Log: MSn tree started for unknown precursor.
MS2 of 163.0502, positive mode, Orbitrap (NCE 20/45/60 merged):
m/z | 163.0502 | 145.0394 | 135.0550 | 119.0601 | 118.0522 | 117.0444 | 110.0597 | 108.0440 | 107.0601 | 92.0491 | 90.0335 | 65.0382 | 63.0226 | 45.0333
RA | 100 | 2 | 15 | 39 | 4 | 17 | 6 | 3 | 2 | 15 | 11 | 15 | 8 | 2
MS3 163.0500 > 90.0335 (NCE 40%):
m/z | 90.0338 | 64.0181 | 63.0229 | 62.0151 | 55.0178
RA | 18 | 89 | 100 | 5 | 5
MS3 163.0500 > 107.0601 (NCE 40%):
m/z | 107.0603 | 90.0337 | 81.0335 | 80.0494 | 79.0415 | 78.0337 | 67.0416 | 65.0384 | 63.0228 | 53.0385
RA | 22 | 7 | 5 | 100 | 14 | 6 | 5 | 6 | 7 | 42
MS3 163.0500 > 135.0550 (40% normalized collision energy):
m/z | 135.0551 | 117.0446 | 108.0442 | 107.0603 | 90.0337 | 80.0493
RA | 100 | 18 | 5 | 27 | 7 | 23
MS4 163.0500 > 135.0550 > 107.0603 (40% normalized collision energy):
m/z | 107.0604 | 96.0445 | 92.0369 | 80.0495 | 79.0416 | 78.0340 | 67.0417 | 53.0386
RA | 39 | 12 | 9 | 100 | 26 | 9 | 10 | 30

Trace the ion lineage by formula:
C8H7N2O2+ -(C2O2)-> C6H7N2+
C8H7N2O2+ -(CO)-> C7H7N2O+ -(CO)-> C6H7N2+
Adduct: [M+H]+
Formula: C8H6N2O2
Smiles: O=C(O)c1cnc2[nH]ccc2c1
Name: 1H-Pyrrolo[2,3-b]pyridine-5-carboxylic acid
